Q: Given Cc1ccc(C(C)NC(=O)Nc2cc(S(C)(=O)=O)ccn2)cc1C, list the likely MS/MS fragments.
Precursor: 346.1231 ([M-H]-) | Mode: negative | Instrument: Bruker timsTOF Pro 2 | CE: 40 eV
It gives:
171.0233=1.00 155.9996=0.28 92.0382=0.13 107.0620=0.11 78.9863=0.03
Collision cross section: 193.8
